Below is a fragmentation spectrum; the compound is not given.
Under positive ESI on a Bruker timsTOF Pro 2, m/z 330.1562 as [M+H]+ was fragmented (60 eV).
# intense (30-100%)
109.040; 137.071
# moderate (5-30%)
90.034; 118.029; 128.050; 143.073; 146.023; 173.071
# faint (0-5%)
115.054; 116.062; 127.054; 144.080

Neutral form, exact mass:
329.1488
Ion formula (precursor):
C16H20N5O3+
For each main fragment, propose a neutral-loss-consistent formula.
146.023 C8H4NO2+; 137.071 C7H9N2O+; 118.029 C7H4NO+; 109.040 C5H5N2O+; 90.034 C6H4N+
Assignment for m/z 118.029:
C7H4NO+
Single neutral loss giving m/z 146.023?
C8H16N4O
Neutral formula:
C16H19N5O3
Equivalents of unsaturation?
10
Groups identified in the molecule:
amide; benzene ring; pyrazole
Identify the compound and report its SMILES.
CCn1nc(C)cc1C(=O)Nc1cccc(C(=O)NCC(N)=O)c1
Compound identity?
N-{3-[(carbamoylmethyl)carbamoyl]phenyl}-1-ethyl-3-methyl-1H-pyrazole-5-carboxamide
